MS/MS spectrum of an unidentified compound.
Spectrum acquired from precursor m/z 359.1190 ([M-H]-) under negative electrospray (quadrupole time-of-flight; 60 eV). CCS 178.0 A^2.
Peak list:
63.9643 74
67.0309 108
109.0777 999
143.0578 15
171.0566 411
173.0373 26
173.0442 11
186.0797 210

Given [M-H]-, one obtains M = 359.1190 + 1.0073 = 360.1263 Da.
Of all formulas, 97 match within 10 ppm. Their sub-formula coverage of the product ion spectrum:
C14H21FN4O4S -1.3 ppm, 100%
C17H20N4O3S +1.8 ppm, 100%
C15H25N2O4PS -2.7 ppm, 100%
Tie-break: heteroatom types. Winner C17H20N4O3S (+1.8 ppm, RDBE 10); runner-up C14H21FN4O4S needs more element kinds.
Explained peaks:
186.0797 C11H10N2O-, loss of C6H9N2O2S
171.0566 C10H7N2O-, loss of C7H12N2O2S
109.0777 C6H9N2-, loss of C11H10N2O3S
67.0309 C3H3N2-, loss of C14H16N2O3S
63.9643 O2S-, loss of C17H19N4O
Candidate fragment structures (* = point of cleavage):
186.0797 *Nc1ccc2[nH]c(CC)cc(=O)c2c1
171.0566 *Cc1cc(=O)c2cc(N*)ccc2[nH]1
109.0777 *c1cn(C(C)C)cn1
67.0309 *c1cn(*)cn1
Everything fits N-(2-ethyl-4-oxo-1,4-dihydroquinolin-6-yl)-1-(propan-2-yl)-1H-imidazole-4-sulfonamide, C17H20N4O3S, SMILES c1(CC)cc(=O)c2cc(NS(=O)(=O)c3cn(C(C)C)cn3)ccc2[nH]1.
